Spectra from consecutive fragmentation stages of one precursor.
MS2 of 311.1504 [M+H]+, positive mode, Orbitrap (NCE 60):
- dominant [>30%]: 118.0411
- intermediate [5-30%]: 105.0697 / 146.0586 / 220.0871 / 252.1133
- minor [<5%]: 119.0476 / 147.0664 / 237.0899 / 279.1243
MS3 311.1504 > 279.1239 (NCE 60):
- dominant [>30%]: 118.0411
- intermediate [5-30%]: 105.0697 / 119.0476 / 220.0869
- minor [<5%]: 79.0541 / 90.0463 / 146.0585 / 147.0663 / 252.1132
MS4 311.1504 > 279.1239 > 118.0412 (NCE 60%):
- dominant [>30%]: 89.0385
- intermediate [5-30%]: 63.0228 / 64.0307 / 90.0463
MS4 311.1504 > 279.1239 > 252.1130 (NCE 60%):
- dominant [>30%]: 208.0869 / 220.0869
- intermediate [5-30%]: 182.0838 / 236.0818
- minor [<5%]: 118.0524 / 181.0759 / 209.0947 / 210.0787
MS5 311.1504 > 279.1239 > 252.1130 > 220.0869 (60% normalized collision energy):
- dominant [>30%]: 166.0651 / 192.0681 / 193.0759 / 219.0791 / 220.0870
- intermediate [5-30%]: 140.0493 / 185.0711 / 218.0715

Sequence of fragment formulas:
C17H19N4O2+ -(CH4O)-> C16H15N4O+ -(C8H9N4)-> C8H6O+
C17H19N4O2+ -(CH4O)-> C16H15N4O+ -(CHN)-> C15H14N3O+ -(CH4O)-> C14H10N3+
Formula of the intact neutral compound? C17H18N4O2. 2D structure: COc1ccccc1C(CNc1ncnc2cnccc12)OC.
